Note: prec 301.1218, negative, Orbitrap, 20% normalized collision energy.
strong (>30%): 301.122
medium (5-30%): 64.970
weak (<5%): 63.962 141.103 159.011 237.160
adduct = [M-H]-
formula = C13H22N2O4S
groups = amide; sulfone
smiles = O=C(CC1CCS(=O)(=O)C1)NNC(=O)C1CCCCC1
name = N'-[2-(1,1-dioxidotetrahydro-3-thienyl)acetyl]cyclohexanecarbohydrazide
